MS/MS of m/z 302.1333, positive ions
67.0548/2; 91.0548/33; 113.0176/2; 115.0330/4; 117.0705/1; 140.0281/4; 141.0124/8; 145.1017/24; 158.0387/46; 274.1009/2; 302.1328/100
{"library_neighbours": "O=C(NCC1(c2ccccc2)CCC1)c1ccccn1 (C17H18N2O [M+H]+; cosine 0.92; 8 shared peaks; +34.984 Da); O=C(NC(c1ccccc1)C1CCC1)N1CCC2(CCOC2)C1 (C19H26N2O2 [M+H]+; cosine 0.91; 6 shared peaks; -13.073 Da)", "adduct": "[M+H]+", "formula": "C16H19N3OS", "fragments": "158.0387 C5H8N3OS+, 145.1017 C11H13+, 91.0548 C7H7+", "rdbe": "9", "groups": "amide, benzene ring", "smiles": "Cc1nnc(CC(=O)NCC2(c3ccccc3)CCC2)s1", "instrument": "Bruker timsTOF Pro 2", "collision_energy": "20 eV"}
